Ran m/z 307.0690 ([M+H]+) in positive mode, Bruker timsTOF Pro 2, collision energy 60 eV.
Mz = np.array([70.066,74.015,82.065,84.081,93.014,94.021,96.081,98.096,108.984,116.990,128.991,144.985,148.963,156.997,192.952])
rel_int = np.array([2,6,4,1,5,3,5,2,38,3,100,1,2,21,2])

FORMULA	C12H16ClFN2O2S
SMILES	CNCC1CCCN1S(=O)(=O)c1cccc(Cl)c1F
